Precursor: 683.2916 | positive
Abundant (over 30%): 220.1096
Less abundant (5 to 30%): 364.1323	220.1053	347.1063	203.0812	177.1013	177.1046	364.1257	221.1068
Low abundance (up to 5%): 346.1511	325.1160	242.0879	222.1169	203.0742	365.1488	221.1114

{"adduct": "[2M+H]+", "neutral_mass": "341.1409", "formula": "C15H23N3O4S", "smiles": "CC(Nc1ccc(CS(=O)(=O)C(C)(C)C)cc1)C(=O)NC(N)=O", "instrument": "Bruker timsTOF Pro 2", "collision_energy": "40 eV", "ccs": "246.9"}
